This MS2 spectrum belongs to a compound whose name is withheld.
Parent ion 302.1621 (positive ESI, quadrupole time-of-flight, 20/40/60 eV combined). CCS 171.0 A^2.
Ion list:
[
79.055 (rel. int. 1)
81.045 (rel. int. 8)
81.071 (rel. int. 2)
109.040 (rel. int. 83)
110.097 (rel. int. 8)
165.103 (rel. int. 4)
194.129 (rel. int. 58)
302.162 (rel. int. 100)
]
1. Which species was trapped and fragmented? [M+H]+
2. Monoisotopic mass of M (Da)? 301.1539
3. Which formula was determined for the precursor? C15H20N5O2+
4. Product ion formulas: 194.129 C10H16N3O+, 165.103 C9H13N2O+, 110.097 C7H12N+, 109.040 C5H5N2O+, 81.045 C4H5N2+
5. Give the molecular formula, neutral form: C15H19N5O2
6. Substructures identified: amide, pyrrolidine, imidazole
7. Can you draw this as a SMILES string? Cc1noc(C23CCCC2CN(C(=O)c2c[nH]c(C)n2)C3)n1
